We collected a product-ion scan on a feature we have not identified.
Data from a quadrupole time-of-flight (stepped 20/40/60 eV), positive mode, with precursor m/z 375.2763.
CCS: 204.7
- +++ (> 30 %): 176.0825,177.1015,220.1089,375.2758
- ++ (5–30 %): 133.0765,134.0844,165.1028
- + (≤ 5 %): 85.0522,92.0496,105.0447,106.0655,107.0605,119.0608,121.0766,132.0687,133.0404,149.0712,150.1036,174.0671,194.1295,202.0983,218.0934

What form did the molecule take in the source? [M+H]+. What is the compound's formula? C21H34N4O2. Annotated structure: C1CC(C)(CNC(=O)NCc2ccc(N3CCOCC3)nc2)CCC1(C)C.
